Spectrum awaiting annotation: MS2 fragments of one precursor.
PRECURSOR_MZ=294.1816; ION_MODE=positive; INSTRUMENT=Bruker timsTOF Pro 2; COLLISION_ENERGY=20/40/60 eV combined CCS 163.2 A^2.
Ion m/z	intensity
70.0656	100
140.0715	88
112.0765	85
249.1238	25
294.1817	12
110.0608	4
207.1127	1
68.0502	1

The [M+H]+ assignment implies a neutral mass of 294.1816 - 1.0073 = 293.1743 Da.
Entry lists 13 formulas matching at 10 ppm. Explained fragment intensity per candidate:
C15H23N3O3 +1.3 ppm, 100%
C10H24ClN7O +4.2 ppm, 70%
C9H24N7O2P +4.8 ppm, 100%
C8H20FN9O2 +6.6 ppm, 100%
Tied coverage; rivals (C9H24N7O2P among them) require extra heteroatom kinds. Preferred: C15H23N3O3, +1.3 ppm, RDBE 6.
Explained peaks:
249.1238 C13H17N2O3+, loss of dimethylamine or ethylamine (C2H7N)
140.0715 C7H10NO2+, loss of C8H14N2O
112.0765 C6H10NO+, loss of C9H14N2O2
110.0608 C6H8NO+, loss of C9H16N2O2
70.0656 C4H8N+, loss of C11H16N2O3; pyrrolinium (proline/pyrrolidine immonium)
Solution: (2S)-1-acetyl-N-[2-(dimethylamino)-2-(furan-2-yl)ethyl]pyrrolidine-2-carboxamide (C15H23N3O3), SMILES CC(=O)N1CCCC1C(=O)NCC(c1ccco1)N(C)C.
